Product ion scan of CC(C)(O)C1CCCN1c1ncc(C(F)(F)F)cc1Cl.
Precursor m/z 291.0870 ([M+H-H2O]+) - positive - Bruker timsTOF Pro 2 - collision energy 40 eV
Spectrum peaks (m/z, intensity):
(209.0092,999) <C7H5ClF3N2+> / (291.0878,230) <C13H15ClF3N2+> / (95.0861,154) <C7H11+> / (67.0548,110) <C5H7+> / (263.0564,90) <C11H11ClF3N2+> / (96.0814,85) <C6H10N+> / (261.0390,83) <C11H9ClF3N2+> / (197.0086,73) <C6H5ClF3N2+> / (255.1099,58) <C13H14F3N2+> / (235.0262,56) <C9H7ClF3N2+> / (93.0708,54) <C7H9+> / (179.9824,51) <C6H2ClF3N+> / (248.0322,34) <C10H8ClF3N2+> / (111.1051,33) <C7H13N+>
Collision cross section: 156.1
